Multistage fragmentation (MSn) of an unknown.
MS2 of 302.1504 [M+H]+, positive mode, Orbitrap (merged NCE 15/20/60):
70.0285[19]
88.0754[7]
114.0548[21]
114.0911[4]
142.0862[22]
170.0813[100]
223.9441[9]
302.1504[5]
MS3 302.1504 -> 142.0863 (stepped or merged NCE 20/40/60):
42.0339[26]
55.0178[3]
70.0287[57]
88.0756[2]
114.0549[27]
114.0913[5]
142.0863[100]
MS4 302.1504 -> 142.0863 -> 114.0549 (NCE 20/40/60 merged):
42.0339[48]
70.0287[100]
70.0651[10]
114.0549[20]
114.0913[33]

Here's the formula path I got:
C16H20N3O3+ -(C9H8N2O)-> C7H12NO2+ -(C2H4)-> C5H8NO2+
Formula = C16H19N3O3
Smiles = Cc1ccccc1-c1noc(CCC(=O)N2CCOCC2)n1
